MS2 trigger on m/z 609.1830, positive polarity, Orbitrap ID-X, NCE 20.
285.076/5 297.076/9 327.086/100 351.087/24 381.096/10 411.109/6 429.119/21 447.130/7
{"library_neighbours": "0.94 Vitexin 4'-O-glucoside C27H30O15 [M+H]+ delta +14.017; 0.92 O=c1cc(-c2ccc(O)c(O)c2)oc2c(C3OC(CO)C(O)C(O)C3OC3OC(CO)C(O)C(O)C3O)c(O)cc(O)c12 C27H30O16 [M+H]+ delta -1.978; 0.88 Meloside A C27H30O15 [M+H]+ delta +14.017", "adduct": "[M+H]+", "neutral_mass": "608.1741", "formula": "C28H32O15", "fragments": "447.130 C22H23O10+, 429.119 C22H21O9+, 411.109 C22H19O8+, 381.096 C21H17O7+, 351.087 C20H15O6+, 327.086 C18H15O6+, 297.076 C17H13O5+, 285.076 C16H13O5+", "np_class": "Shikimates and Phenylpropanoids; Flavonoids", "smiles": "c1(C2OC(CO)C(O)C(O)C2OC2OC(CO)C(O)C(O)C2O)c(OC)cc2oc(-c3ccc(O)cc3)cc(=O)c2c1O", "name": "Spinosin"}
